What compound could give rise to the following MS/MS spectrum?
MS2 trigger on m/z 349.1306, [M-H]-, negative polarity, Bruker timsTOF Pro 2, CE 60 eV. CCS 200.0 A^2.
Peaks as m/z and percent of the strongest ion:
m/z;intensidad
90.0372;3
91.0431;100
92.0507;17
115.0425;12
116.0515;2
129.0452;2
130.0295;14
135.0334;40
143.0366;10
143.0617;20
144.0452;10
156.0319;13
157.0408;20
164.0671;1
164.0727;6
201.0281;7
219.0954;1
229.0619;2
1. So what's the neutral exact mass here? 350.1379
2. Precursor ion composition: C19H17N4O3-
3. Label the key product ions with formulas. 143.0617 C9H7N2-; 92.0507 C6H6N-; 91.0431 C6H5N-
4. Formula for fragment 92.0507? C6H6N-
5. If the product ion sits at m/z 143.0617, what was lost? C10H10N2O3
6. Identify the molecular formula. C19H18N4O3
7. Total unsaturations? 13
8. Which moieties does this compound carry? ester; amide; benzene ring
9. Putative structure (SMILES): c1(C(=O)Nc2ccc(C(=O)OCC)cc2)cn(Cc2ccccc2)nn1
